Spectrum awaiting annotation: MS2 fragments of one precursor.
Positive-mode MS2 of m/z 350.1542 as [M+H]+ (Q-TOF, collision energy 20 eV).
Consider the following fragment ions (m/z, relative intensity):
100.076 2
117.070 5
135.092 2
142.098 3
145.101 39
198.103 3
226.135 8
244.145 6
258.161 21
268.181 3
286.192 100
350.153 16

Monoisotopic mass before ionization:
349.1460
Which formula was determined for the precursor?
C17H24N3O3S+
Peak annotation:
145.101 C11H13+, 117.070 C9H9+
Peak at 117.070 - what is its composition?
C9H9+
Assign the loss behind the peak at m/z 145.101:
C6H11N3O3S
Elemental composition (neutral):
C17H23N3O3S
Calculate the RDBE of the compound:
8
Which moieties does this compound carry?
alcohol; benzene ring
Structure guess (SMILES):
CCCn1c(CO)nnc1S(=O)(=O)Cc1ccc(C2CCC2)cc1
